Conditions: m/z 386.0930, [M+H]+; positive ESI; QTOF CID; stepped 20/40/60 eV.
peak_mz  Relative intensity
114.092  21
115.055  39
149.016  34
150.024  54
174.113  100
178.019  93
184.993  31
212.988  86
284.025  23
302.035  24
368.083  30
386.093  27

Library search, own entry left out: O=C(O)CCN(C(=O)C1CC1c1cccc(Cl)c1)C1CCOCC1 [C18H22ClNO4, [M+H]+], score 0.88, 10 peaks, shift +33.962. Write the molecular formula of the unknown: C18H21Cl2NO4. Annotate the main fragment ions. 212.988 C10H7Cl2O+; 174.113 C8H16NO3+; 150.024 C9H7Cl+; 149.016 C9H6Cl+; 115.055 C9H7+. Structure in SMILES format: C(CN(C(=O)C1CC1c1cc(Cl)cc(Cl)c1)C1CCOCC1)C(=O)O.
